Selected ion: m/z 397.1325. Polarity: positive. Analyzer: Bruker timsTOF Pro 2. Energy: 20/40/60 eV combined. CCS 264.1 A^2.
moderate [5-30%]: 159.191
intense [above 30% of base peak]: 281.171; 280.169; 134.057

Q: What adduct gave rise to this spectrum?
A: [M+H]+
Q: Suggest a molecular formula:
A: C20H20N4O3S
Q: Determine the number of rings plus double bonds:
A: 13
Q: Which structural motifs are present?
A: amide, methoxy, benzene ring
Q: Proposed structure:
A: CCC(=O)N(C)c1ccccc1C(=O)Nc1nc(-c2cccc(OC)c2)ns1
